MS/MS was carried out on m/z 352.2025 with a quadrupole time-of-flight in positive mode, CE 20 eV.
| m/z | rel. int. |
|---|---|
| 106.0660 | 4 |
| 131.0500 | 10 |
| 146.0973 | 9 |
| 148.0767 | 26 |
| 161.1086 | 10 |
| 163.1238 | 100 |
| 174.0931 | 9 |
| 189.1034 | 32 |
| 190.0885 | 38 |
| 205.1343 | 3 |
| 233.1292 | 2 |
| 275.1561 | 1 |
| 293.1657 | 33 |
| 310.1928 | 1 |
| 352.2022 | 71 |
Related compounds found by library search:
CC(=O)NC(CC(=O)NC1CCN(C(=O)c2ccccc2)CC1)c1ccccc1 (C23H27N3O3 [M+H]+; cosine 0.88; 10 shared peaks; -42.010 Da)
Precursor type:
[M+H]+
Molecule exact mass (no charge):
351.1947
Molecular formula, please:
C21H25N3O2
Which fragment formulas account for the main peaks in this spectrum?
293.1657 C19H21N2O+, 190.0885 C11H12NO2+, 163.1238 C10H15N2+
Groups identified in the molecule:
amide, aniline nitrogen, benzene ring
2D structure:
CC(=O)NC(CC(=O)N1CCN(C)c2ccccc2C1)c1ccccc1
